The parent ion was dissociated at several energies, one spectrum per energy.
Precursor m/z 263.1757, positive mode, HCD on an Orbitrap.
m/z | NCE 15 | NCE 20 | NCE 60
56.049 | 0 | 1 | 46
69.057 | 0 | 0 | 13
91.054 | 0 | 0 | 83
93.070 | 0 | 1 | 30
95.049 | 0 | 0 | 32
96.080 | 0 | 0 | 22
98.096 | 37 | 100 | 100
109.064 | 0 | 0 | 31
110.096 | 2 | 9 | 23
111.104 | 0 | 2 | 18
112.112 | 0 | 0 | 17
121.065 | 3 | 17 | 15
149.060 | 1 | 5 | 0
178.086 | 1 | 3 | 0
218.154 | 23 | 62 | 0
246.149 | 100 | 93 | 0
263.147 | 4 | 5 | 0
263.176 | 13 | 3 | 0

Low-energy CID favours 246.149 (C15H20NO2+), whereas high-energy CID favours 98.096 (C6H12N+).
{"adduct": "[M+H]+", "fragments": "246.149 C15H20NO2+; 218.154 C14H20NO+; 121.065 C8H9O+; 112.112 C7H14N+; 111.104 C7H13N+; 110.096 C7H12N+; 109.064 C7H9O+; 98.096 C6H12N+", "formula": "C15H22N2O2", "name": "{3-[2-(4-methylpiperidin-1-yl)-2-oxoethoxy]benzyl}amine", "smiles": "CC1CCN(C(=O)COc2cccc(CN)c2)CC1"}
